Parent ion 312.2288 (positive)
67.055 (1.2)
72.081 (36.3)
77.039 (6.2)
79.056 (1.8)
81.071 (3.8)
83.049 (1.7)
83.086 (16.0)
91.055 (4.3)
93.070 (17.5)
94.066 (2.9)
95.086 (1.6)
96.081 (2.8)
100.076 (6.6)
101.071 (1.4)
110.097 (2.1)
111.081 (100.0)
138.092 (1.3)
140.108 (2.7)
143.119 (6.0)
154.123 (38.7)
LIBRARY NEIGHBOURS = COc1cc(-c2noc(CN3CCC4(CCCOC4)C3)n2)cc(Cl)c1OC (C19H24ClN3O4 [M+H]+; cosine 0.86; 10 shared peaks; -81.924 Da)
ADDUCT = [M+H]+
CANDIDATE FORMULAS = C13H30FN3O4 (-1.6 ppm), C16H29N3O3 (+2.0 ppm), C11H30ClN7O (+4.8 ppm), C16H32ClF2N (+7.7 ppm), C11H27F2N7O (-9.6 ppm); 12 CHNOPSFCl formulas within 10 ppm
FORMULA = C16H29N3O3
SMILES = CC(C)NC(=O)CN(C)CC(=O)N1CCC2(CCCOC2)C1
INSTRUMENT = Bruker timsTOF Pro 2
COLLISION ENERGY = 60 eV
CCS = 183.1
